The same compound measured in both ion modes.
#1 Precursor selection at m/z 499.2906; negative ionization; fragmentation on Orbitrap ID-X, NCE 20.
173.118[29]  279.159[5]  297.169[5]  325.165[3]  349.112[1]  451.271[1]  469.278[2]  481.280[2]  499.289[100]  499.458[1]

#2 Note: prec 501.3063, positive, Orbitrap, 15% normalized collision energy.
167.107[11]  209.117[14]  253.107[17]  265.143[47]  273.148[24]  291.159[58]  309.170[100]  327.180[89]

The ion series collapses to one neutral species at 500.2979 from 499.2906 as [M-H]-, 500.2990 from 501.3063 as [M+H]+.
FORMULA: C26H44O9
FRAGMENTS: from the [M-H]- precursor, 297.169 C16H25O5-; 279.159 C16H23O4-; 173.118 C9H17O3-
CLASS: Fatty Acyls / Fatty acids and conjugates
SMILES: CC(=CC(=O)OCCCCCCCCC(=O)O)CC1OCC(CC2OC2C(C)C(C)O)C(O)C1O
NAME: Mupirocin
